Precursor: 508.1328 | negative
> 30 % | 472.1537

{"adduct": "[M+Cl]-", "candidate_formulas": "C14H27ClF2N9O3P (+0.6 ppm), C23H25ClFN5O3 (+0.9 ppm), C13H25F6N7O3S (-2.1 ppm), C13H25F2N9O6S (+3.7 ppm); 133 CHNOPSFCl formulas within 5 ppm", "formula": "C23H25ClFN5O3", "class": "Amino acids, peptides, and analogues", "smiles": "CNC(=O)CN1CCC(Oc2cc3c(Nc4cccc(Cl)c4F)ncnc3cc2OC)CC1", "name": "Sapitinib", "instrument": "Orbitrap ID-X", "collision_energy": "15% (normalized)"}
